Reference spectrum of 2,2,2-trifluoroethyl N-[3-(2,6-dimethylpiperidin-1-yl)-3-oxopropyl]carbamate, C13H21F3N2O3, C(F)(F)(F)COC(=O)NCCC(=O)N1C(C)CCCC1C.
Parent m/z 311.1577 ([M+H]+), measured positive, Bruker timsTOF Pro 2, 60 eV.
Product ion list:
83.011 / 100 (C2H2F3+)
114.129 / 52 (C7H16N+)
92.031 / 31 (C3H4F2N+)
156.027 / 22 (C4H5F3NO2+)
127.001 / 10 (C3H2F3O2+)
168.139 / 7 (C10H18NO+)
70.030 / 7 (C3H4NO+)
112.038 / 6 (C3H5F3N+)
98.024 / 6 (C4H4NO2+)
97.102 / 6 (C7H13+)
112.112 / 2 (C7H14N+)
Collision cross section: 169.6
